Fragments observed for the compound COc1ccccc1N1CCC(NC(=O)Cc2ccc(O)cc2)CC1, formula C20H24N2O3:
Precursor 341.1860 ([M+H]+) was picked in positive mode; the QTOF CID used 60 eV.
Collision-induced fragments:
77.039:19 106.065:9 107.050:100 119.037:8 120.045:83 121.053:81 130.066:13 133.052:14 134.060:34 136.076:41 146.060:11 147.068:13 160.076:9 162.092:15 174.092:36 190.123:8
Collision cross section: 185.8
